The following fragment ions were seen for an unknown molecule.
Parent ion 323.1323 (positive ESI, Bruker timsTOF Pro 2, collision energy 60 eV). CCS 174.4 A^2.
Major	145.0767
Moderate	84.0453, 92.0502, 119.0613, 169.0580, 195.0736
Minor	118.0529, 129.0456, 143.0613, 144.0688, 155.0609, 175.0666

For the [M+H]+ case the neutral comes to 323.1323 - 1.0073 = 322.1250 Da.
Candidates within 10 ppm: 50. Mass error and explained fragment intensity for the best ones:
C10H14N10O3 0.0 ppm, 100%
C16H20FN2O2P +1.2 ppm, 100%
C15H16F2N4O2 +2.8 ppm, 100%
C8H13F3N10O +7.6 ppm, 100%
The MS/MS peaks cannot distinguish C15H16F2N4O2 from C10H14N10O3. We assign C15H16F2N4O2 (+2.8 ppm error, RDBE 9).
Fragment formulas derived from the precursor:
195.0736 C10H9F2N2+, loss of C5H8N2O2
169.0580 C8H7F2N2+, loss of C7H10N2O2
84.0453 C4H6NO+, loss of C11H11F2N3O
Proposed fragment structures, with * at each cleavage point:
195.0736 *C(C)c1nc2ccccc2n1C(F)F
169.0580 *c1nc2ccccc2n1C(F)F
84.0453 *C1CCC(=O)N1
This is (2R)-N-{1-[1-(difluoromethyl)-1H-1,3-benzodiazol-2-yl]ethyl}-5-oxopyrrolidine-2-carboxamide (C15H16F2N4O2): CC(NC(=O)C1CCC(=O)N1)c1nc2ccccc2n1C(F)F
